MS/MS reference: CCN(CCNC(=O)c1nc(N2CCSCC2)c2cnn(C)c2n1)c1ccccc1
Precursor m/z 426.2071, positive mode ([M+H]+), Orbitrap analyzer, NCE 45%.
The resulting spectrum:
+ [0-5%]: [123.079, 146.096]
++ [5-30%]: [252.091, 148.112, 261.092, 166.121, 179.129]
+++ [30-100%]: [305.118]
